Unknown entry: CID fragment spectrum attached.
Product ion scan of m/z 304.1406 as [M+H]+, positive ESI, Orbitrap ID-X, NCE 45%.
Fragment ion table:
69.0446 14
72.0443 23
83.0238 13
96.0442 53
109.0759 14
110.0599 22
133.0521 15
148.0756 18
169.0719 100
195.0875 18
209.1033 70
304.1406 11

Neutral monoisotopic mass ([M+H]+): 304.1406 - 1.0073 = 303.1333 Da
5 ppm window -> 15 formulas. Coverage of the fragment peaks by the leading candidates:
C14H17N5O3 +0.6 ppm, 100%
C11H18FN5O4 -3.2 ppm, 100%
C9H18ClN9O +3.4 ppm, 100%
Rather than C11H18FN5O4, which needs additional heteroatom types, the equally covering C14H17N5O3 is selected (+0.6 ppm, RDBE 9).
Main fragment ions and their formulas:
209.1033 C9H13N4O2+, loss of C5H5NO
195.0875 C8H11N4O2+, loss of C6H7NO
169.0719 C6H9N4O2+, loss of C8H9NO
148.0756 C9H10NO+, loss of C5H8N4O2
133.0521 C8H7NO+, loss of C6H11N4O2
110.0599 C6H8NO+, loss of C8H10N4O2
96.0442 C5H6NO+, loss of C9H12N4O2
Fragments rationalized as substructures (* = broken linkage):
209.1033 *CC1CN(c2nc(OC)nc(OC)n2)C1
195.0875 *C1CN(c2nc(OC)nc(OC)n2)C1
148.0756 *CC(C*)COc1cccnc1
110.0599 *COc1cccnc1
Confirmed: COc1nc(OC)nc(N2CC(COc3cccnc3)C2)n1 (C14H17N5O3).
